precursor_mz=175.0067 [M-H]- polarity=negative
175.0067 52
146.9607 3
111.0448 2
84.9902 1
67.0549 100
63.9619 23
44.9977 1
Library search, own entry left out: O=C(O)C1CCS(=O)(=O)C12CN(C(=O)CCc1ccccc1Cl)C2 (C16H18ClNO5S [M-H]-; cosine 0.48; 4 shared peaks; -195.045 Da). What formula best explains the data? C6H8O4S. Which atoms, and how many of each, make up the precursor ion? C6H7O4S-. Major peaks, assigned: 67.0549 C5H7-; 63.9619 O2S-. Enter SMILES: O=C(O)C1C2CS(=O)(=O)CC21. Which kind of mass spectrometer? Orbitrap ID-X. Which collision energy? stepped or merged NCE 15/20/60.
